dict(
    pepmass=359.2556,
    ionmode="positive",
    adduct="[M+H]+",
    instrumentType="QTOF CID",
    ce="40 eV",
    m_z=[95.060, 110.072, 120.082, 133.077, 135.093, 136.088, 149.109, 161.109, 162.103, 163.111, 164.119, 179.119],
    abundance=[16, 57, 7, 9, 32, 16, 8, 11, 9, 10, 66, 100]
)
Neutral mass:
358.2481
Elemental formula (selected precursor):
C19H31N6O+
Which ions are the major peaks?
179.119 C10H15N2O+, 164.119 C9H14N3+, 163.111 C11H15O+, 161.109 C10H13N2+, 136.088 C7H10N3+, 135.093 C8H11N2+, 110.072 C5H8N3+, 95.060 C5H7N2+
Which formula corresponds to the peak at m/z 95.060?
C5H7N2+
Anyone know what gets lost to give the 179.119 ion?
C9H16N4
Provide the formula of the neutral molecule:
C19H30N6O
Ring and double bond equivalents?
8
Which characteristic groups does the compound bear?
secondary amine, aniline nitrogen, piperidine, pyrazole
SMILES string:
c1(N2CCC(NCC3CCCOC3c3ccnn3C)CC2)cc(C)n[nH]1
